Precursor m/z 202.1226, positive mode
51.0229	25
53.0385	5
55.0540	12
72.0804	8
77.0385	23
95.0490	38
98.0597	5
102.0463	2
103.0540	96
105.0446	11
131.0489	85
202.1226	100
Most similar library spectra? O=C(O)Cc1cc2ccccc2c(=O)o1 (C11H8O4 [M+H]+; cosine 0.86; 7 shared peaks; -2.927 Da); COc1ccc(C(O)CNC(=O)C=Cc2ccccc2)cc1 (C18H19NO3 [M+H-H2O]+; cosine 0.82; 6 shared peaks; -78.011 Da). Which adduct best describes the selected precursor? [M+H]+. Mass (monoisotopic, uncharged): 201.1154. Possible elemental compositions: C13H15NO (-0.2 ppm). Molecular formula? C13H15NO. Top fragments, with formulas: 131.0489 C9H7O+, 103.0540 C8H7+, 95.0490 C6H7O+, 77.0385 C6H5+, 72.0804 C4H10N+, 55.0540 C4H7+, 53.0385 C4H5+, 51.0229 C4H3+. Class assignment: Phenylpropanoids and polyketides > Cinnamic acids and derivatives. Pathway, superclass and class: Alkaloids > Lysine alkaloids > Piperidine alkaloids. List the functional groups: amide, benzene ring, pyrrolidine. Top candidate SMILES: c1cccc(C=CC(=O)N2CCCC2)c1. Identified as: 1-Cinnamoylpyrrolidine. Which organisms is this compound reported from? Piper nigrum, Piper wightii, Piper taiwanense and 12 more. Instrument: Orbitrap ID-X, MSn scans merged into one pseudo-MS2. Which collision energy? stepped or merged NCE 20/40/45/60.
